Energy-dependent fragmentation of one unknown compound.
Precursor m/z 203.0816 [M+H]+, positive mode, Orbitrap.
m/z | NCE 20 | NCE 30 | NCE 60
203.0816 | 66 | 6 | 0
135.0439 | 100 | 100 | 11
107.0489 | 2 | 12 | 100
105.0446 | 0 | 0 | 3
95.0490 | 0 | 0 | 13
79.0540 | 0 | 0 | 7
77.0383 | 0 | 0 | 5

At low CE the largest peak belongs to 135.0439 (C8H7O2+); by high CE, 107.0489 (C7H7O+) is largest.
Which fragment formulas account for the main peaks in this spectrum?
135.0439 C8H7O2+, 107.0489 C7H7O+, 95.0490 C6H7O+
What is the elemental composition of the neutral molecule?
C11H10N2O2
Output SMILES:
c1(C(=O)O)ccc(Cn2ccnc2)cc1
What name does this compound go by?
4-(1H-imidazol-1-ylmethyl)benzoic acid
